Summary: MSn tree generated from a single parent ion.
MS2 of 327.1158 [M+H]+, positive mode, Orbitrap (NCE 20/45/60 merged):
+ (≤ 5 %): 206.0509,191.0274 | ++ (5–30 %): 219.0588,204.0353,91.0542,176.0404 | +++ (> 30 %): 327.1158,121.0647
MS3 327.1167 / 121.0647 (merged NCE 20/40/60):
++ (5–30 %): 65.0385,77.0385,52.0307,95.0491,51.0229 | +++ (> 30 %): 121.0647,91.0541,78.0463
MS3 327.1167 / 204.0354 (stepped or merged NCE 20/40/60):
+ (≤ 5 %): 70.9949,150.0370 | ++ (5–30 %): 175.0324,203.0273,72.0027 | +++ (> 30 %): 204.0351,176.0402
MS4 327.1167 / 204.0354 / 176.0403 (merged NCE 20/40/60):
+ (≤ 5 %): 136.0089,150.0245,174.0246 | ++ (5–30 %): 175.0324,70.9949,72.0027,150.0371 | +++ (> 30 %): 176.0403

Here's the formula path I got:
C18H19N2O2S+, minus C10H10N2OS gives C8H9O+
C18H19N2O2S+, minus C8H11O gives C10H8N2OS+, minus CO gives C9H8N2S+
- Which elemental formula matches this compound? C18H18N2O2S
- Putative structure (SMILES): c1ccc(Cc2csc(Nc3ccc(OC)cc3)n2)cc1OC
